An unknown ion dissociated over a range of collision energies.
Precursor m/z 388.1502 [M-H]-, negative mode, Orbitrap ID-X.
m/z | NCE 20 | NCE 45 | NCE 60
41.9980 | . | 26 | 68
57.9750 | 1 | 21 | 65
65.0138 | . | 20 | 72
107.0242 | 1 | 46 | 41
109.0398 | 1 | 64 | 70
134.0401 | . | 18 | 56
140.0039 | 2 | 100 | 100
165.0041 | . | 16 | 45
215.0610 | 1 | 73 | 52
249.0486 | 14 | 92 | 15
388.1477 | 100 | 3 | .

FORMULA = C20H24FN3O2S
SMILES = O=C(Cc1cc(=O)nc(SCc2ccc(F)cc2)[nH]1)NCC1CCCCC1
